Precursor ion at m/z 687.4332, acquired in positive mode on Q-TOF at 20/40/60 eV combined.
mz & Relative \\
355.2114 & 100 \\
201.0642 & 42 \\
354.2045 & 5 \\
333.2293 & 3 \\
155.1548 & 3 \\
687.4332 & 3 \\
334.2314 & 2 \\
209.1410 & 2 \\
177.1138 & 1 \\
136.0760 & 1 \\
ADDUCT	[2M+Na]+
FORMULA	C18H28N4O2
FRAGMENTS	355.2114 C18H28N4NaO2+; 201.0642 C9H10N2NaO2+
RDBE	7
SMILES	Cc1ccc(CNC(=O)N2CCN(C3CC3)CC(C)C2)c(=O)n1C
NAME	4-cyclopropyl-N-[(1,6-dimethyl-2-oxo-1,2-dihydropyridin-3-yl)methyl]-6-methyl-1,4-diazepane-1-carboxamide
